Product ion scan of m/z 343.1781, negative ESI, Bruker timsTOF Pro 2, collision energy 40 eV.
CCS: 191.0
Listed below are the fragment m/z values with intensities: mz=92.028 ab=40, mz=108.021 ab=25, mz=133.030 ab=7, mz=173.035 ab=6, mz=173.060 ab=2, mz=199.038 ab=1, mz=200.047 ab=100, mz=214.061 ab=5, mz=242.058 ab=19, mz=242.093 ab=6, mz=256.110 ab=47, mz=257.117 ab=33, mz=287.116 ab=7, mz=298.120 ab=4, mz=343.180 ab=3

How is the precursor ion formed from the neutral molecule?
[M-H]-
Neutral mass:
344.1848
The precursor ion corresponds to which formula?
C18H23N4O3-
Annotate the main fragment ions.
287.116 C14H15N4O3-, 256.110 C14H14N3O2-, 242.093 C13H12N3O2-, 242.058 C12H8N3O3-, 214.061 C11H8N3O2-, 200.047 C10H6N3O2-, 133.030 C8H5O2-, 108.021 C4H2N3O-
What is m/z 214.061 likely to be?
C11H8N3O2-
What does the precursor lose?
C4H8 (butene) to 287.116
Suggest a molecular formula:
C18H24N4O3
rdbe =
9
Structural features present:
amide, benzene ring, pyrazole
Resolved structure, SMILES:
CN(C)C(=O)COc1cccc(C(=O)Nc2ccn(C(C)(C)C)n2)c1
